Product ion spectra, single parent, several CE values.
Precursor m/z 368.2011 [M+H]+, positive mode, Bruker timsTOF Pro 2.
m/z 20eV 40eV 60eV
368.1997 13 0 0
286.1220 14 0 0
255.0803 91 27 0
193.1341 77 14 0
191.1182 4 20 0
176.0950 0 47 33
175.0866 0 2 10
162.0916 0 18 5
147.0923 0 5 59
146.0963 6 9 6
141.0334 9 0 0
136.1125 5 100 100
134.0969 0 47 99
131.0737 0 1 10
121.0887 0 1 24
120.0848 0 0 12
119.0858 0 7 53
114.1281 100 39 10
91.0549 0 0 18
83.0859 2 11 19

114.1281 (C7H16N+) dominates at low energy and 136.1125 (C9H14N+) at high energy.
Q: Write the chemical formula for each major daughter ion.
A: 286.1220 C12H20N3O3S+; 255.0803 C11H15N2O3S+; 193.1341 C11H17N2O+; 191.1182 C11H15N2O+; 176.0950 C10H12N2O+; 162.0916 C10H12NO+; 147.0923 C9H11N2+; 136.1125 C9H14N+
Q: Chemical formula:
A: C18H29N3O3S
Q: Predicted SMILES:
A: Cc1cc(C)c(NC(=O)CNS(=O)(=O)N(C)C2CCCCC2)c(C)c1
